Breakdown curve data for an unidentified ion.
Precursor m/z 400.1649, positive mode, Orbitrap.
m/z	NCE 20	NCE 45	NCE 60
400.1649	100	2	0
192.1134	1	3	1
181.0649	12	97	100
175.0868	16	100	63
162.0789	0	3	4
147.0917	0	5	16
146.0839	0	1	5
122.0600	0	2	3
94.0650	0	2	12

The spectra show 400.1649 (C24H22N3O3+) as the strongest signal at low energy, with 181.0649 (C13H9O+) taking its place at high energy.
1. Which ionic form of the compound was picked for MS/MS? [M+H]+
2. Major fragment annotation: 181.0649 C13H9O+; 175.0868 C10H11N2O+; 147.0917 C9H11N2+; 94.0650 C6H8N+
3. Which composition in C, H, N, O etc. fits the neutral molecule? C24H21N3O3
4. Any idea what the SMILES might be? c1ccc2c(c1)Oc1ccccc1C2C(=O)NCCc1nc(-c2ccco2)cn1C
